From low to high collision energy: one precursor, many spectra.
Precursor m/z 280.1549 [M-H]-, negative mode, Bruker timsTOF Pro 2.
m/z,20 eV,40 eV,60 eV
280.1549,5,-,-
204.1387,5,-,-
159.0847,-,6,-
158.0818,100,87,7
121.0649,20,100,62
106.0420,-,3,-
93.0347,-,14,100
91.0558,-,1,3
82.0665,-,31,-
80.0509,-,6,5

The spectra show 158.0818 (C7H12NO3-) as the strongest signal at low energy, with 93.0347 (C6H5O-) taking its place at high energy.
Fragments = 158.0818 C7H12NO3-; 121.0649 C8H9O-; 93.0347 C6H5O-; 82.0665 C5H8N-
Formula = C15H23NO4
Smiles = COCC1(C(=O)O)CCCN1C(=O)CC1=CCCCC1
